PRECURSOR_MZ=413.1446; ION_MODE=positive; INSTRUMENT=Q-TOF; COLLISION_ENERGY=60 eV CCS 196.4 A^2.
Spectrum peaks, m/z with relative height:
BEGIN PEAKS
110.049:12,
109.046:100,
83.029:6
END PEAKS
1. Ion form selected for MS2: [M+H-NH3]+
2. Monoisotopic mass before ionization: 429.1635
3. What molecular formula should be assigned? C21H24FN5O2S
4. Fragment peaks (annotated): 109.046 C7H6F+
5. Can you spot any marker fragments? 109.046 = fluorobenzyl
6. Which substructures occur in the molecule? amide; urea; benzene ring; piperidine; thiophene; pyrazole; aryl fluoride
7. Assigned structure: Cc1nn(Cc2ccc(F)cc2)c2sc(C(=O)N3CCCCC3CNC(N)=O)cc12
8. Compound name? [(1-{1-[(4-fluorophenyl)methyl]-3-methyl-1H-thieno[2,3-c]pyrazole-5-carbonyl}piperidin-2-yl)methyl]urea
